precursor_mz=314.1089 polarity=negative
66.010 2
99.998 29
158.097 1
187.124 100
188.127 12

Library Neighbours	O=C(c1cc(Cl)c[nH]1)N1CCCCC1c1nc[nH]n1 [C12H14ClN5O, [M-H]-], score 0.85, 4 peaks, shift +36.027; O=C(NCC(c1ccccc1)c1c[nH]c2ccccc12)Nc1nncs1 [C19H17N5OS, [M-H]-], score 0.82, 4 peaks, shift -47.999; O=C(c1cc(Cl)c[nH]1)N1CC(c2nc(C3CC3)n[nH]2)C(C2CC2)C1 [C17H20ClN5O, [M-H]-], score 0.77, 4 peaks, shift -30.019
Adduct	[M-H]-
Neutral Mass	315.1154
Formula	C15H17N5OS
Fragments	187.124 C12H15N2-, 99.998 C2H2N3S-
Smiles	CCc1cccc2c(CCNC(=O)Nc3nncs3)c[nH]c12
Instrument	Bruker timsTOF Pro 2
Collision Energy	40 eV
Ccs	180.2
